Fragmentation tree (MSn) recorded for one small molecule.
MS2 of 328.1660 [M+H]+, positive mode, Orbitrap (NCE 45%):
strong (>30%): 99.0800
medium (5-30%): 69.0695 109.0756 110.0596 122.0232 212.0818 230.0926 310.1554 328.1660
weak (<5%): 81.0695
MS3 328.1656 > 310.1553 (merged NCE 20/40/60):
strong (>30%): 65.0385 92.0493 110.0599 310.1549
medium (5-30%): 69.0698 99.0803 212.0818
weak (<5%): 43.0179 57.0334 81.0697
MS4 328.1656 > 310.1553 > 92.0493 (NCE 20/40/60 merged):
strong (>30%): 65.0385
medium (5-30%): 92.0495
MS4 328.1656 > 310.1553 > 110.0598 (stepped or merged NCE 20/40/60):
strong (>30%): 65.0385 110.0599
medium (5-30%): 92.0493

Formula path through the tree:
C18H22N3O3+ -(H2O)-> C18H20N3O2+ -(C12H14N2O2)-> C6H6N+
C18H22N3O3+ -(H2O)-> C18H20N3O2+ -(C12H12N2O)-> C6H8NO+
{"formula": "C18H21N3O3", "smiles": "Cc1cccc(NC(=O)c2ccc(OCC3CCOCC3)nc2)n1"}
